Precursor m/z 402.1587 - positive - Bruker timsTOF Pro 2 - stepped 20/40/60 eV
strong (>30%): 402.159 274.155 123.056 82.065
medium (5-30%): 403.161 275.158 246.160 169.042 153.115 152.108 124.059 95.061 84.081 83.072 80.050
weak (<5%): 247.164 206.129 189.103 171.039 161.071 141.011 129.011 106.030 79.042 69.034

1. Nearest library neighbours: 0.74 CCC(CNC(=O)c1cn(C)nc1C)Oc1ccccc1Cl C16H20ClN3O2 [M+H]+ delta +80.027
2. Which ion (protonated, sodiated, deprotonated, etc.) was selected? [M+H]+
3. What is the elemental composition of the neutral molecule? C21H24ClN3O3
4. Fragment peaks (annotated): 274.155 C15H20N3O2+, 246.160 C14H20N3O+, 169.042 C9H10ClO+, 153.115 C9H15NO+, 152.108 C9H14NO+, 123.056 C6H7N2O+, 82.065 C5H8N+, 80.050 C5H6N+
5. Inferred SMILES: CC(C)(Oc1ccc(Cl)cc1)C(=O)N1CCC(NC(=O)c2ccncc2)CC1
